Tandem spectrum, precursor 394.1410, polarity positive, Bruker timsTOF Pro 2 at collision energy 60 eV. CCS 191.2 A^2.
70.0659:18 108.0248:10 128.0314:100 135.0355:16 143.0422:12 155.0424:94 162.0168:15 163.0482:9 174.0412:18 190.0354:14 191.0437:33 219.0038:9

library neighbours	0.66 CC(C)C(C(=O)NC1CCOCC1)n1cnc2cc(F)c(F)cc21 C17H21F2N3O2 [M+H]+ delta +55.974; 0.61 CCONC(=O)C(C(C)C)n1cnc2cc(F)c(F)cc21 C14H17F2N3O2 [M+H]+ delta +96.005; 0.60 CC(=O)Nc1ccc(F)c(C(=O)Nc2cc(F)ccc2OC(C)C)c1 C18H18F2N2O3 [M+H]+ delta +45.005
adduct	[M+H]+
formula	C16H22F3N3O3S
diagnostic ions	70.0659 = pyrrolinium (proline/pyrrolidine immonium)
smiles	O=S(=O)(c1cnc(NCCC2(O)CCC2)c(C(F)(F)F)c1)N1CCCC1
